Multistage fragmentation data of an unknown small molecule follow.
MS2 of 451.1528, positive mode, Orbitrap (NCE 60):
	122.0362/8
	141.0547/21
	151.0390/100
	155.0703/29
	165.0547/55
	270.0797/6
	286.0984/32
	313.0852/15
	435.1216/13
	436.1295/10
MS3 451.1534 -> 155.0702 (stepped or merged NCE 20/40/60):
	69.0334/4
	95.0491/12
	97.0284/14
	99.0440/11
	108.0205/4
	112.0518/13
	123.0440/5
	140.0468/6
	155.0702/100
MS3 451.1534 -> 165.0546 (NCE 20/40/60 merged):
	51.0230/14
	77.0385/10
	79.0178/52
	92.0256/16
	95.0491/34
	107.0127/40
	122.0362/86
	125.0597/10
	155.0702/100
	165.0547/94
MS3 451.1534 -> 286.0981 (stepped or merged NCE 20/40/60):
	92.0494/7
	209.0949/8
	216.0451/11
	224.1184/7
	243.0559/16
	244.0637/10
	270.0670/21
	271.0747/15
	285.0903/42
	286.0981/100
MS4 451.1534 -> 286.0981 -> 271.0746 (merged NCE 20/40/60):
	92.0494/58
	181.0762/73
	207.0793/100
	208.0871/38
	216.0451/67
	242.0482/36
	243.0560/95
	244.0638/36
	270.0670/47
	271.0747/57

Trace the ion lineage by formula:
C24H24ClN4O3+ -(C15H15ClN4)-> C9H9O3+
{"adduct": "[M+H]+", "formula": "C24H23ClN4O3", "smiles": "COc1cc(OC)cc(C(=O)Nc2ccc(Cl)c(-c3nc4ccc(N(C)C)cc4[nH]3)c2)c1", "name": "HhAntag"}
